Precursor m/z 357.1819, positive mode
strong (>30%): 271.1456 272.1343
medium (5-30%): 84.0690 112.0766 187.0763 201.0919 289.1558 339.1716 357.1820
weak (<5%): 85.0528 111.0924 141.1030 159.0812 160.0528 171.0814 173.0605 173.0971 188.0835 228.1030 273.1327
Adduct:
[M+H]+
Formula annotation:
C20H24N2O4
Assign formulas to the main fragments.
339.1716 C20H23N2O3+, 289.1558 C16H21N2O3+, 271.1456 C16H19N2O2+, 201.0919 C13H13O2+, 112.0766 C6H10NO+
What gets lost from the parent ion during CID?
H2O (water) to 339.1716
Elucidated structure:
N(CCNC(=O)C1CC1)C(=O)COc1ccc2oc3c(c2c1)CCCC3
Instrument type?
Bruker timsTOF Pro 2
Collision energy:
20/40/60 eV combined
Collision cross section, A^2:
197.8
